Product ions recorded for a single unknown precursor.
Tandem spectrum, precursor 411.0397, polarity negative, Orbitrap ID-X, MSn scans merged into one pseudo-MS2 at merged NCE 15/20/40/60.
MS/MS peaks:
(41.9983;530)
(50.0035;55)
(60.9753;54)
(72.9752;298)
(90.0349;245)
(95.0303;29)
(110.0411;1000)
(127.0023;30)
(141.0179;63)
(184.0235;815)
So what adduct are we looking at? [M+Cl]-
Give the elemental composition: C18H14F2N2O3S
Report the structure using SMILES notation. O=C(CSC1CC(=O)N(c2ccc(F)cc2)C1=O)Nc1cccc(F)c1
Compound: N-(3-fluorophenyl)-2-[1-(4-fluorophenyl)-2,5-dioxopyrrolidin-3-yl]sulfanylacetamide
